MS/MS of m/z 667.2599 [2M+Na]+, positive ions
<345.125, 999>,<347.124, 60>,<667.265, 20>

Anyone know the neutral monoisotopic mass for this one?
322.1351
Which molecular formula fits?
C16H22N2O3S
Which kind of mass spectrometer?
Bruker timsTOF Pro 2
Collision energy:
20 eV
CCS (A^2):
260.0
